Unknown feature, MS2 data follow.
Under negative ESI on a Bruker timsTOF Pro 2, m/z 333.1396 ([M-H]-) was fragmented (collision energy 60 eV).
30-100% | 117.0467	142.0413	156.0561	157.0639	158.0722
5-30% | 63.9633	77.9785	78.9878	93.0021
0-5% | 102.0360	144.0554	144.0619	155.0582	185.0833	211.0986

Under [M-H]-, neutral M equals 333.1396 + 1.0073 = 334.1469 Da.
10 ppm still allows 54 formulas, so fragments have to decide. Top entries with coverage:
C16H19F5N2 +0.1 ppm, 94%
C16H22N4O2S +1.6 ppm, 100%
C14H24FN2O4P +3.3 ppm, 98%
C14H27N2O3PS -3.4 ppm, 100%
Equal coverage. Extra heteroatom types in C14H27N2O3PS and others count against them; C16H22N4O2S stands (+1.6 ppm, RDBE 8).
Assigned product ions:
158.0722 C9H8N3-, loss of C7H13NO2S
156.0561 C9H6N3-, loss of C7H15NO2S
142.0413 C8H4N3-, loss of C8H17NO2S
93.0021 C2H5O2S-, loss of C14H16N4
78.9878 CH3O2S-, loss of C15H18N4
77.9785 CH2O2S-, loss of C15H19N4
63.9633 O2S-, loss of C16H21N4
Product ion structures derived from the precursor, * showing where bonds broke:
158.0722 *Cc1nc(N)c2ccccc2n1
156.0561 *Cc1nc(N)c2ccccc2n1
142.0413 *c1nc(N)c2ccccc2n1
93.0021 *CS(C)(=O)=O
Verdict: CC(CS(C)(=O)=O)N(Cc1nc(N)c2ccccc2n1)C1CC1 (formula C16H22N4O2S).
Heads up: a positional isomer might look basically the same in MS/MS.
